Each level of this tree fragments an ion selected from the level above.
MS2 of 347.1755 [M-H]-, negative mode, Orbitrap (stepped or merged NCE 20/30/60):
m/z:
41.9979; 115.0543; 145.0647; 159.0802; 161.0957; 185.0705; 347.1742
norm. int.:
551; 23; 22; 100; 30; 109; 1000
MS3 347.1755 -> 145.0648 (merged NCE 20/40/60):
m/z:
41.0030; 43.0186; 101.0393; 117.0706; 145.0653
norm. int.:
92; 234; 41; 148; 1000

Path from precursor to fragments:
C22H23N2O2- -(C12H14N2O)-> C10H9O-
Candidate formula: C22H24N2O2
Proposed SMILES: O=C(NCCc1c[nH]c2ccccc12)C1(c2ccccc2)CCOCC1
